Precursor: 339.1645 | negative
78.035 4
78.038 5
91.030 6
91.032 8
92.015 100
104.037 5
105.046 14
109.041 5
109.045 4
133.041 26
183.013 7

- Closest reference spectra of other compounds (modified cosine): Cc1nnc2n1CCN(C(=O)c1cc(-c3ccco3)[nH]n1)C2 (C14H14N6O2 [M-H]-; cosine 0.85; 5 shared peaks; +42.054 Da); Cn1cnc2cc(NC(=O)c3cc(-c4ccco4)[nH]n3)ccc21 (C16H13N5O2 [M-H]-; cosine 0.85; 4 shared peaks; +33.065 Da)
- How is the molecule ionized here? [M-H]-
- Give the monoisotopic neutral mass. 340.1711
- What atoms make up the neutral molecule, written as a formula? C16H22F2N4O2
- What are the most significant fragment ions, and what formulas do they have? 105.046 C6H5N2-, 104.037 C6H4N2-, 92.015 C5H2NO-, 91.030 C5H3N2-, 78.035 C5H4N-
- What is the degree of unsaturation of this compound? 7
- Any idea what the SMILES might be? C(=O)(Nc1cccc(OCC(F)F)n1)NC1CCN(C2CC2)CC1
- Which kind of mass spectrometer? Bruker timsTOF Pro 2
- Which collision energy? 60 eV
- CCS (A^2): 189.7
